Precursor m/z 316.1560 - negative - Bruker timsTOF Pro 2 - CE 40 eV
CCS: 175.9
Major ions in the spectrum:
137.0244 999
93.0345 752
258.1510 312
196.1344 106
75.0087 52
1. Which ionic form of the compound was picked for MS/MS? [M-H]-
2. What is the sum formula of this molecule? C18H23NO4
3. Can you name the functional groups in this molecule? ester, amide, phenol, benzene ring
4. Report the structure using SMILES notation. CC(NC(=O)COC(=O)c1ccccc1O)C1CC2CCC1C2
5. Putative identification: [(1-{bicyclo[2.2.1]heptan-2-yl}ethyl)carbamoyl]methyl 2-hydroxybenzoate
